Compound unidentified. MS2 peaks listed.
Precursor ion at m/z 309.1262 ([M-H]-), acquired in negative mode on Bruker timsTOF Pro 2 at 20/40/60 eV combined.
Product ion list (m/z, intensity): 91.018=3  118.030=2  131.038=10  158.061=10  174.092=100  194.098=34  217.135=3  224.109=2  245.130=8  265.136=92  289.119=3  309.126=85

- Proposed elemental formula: C15H19FN2O4
- Structure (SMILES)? CC(C)CC(=O)Nc1ccc(C(=O)NC(C)C(=O)O)cc1F
- Proper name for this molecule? (2R)-2-{[3-fluoro-4-(3-methylbutanamido)phenyl]formamido}propanoic acid
